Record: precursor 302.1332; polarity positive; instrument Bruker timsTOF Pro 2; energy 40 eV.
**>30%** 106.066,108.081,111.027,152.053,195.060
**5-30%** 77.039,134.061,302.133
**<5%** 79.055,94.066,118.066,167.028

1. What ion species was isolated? [M+H]+
2. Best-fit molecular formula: C16H19N3OS
3. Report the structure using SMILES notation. Cc1nc2c(s1)C(NC(=O)c1cc(C)c(C)cn1)CCC2
